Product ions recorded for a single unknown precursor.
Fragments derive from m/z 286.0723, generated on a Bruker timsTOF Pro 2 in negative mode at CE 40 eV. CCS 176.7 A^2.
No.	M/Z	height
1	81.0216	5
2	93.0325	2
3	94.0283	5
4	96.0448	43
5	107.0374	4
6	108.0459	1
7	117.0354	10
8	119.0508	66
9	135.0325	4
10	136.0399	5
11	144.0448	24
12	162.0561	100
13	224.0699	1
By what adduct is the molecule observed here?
[M-H]-
What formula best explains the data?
C15H13NO5
Groups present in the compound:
carboxylic acid, amide, benzene ring, furan
Give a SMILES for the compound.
O=C(O)c1ccc(CNC(=O)C2Cc3ccccc3O2)o1
